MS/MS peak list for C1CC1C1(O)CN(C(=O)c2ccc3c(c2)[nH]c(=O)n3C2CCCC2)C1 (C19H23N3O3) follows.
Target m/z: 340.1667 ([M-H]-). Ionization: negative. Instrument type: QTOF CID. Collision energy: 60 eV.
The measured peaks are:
200.097 (49, C12H12N2O-), 188.047 (43, C9H6N3O2-), 187.040 (15), 161.036 (12, C8H5N2O2-), 158.036 (9, C8H4N3O-), 145.041 (35, C8H5N2O-), 132.033 (100, C7H4N2O-), 131.025 (14, C7H3N2O-)
